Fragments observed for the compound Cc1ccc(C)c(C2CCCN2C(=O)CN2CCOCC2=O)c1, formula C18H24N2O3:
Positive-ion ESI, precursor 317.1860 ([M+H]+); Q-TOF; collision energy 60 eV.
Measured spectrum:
mass,rel_int,ion
86.061,100,C4H8NO+
91.055,3,C7H7+
105.070,3,C8H9+
114.056,21,C5H8NO2+
117.069,5,C9H9+
119.086,9,C9H11+
129.070,13,C10H9+
130.079,5,C10H10+
131.086,4,C10H11+
133.102,3,C10H13+
144.095,12,C11H12+
159.117,11,C12H15+
CCS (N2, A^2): 169.1
